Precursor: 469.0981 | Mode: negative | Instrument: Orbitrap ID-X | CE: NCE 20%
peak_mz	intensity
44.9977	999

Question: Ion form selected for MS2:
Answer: [M+HCOO]-
Question: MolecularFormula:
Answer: C20H19ClF2N2O4
Question: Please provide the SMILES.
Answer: O=C(c1ccccc1OC(F)F)N1CCN(C(=O)C(O)c2ccccc2Cl)CC1
